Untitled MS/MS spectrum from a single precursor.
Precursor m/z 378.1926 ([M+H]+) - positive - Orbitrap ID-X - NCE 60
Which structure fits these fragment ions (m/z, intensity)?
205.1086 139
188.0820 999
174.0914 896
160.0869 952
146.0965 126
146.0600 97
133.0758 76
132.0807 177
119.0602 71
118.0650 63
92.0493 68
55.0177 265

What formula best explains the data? C21H23N5O2
Q: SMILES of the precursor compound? c12nc(C)c(C(=O)NC(C)c3ccc4c(c3)CCC(=O)N4)cc1c(C)nn2C
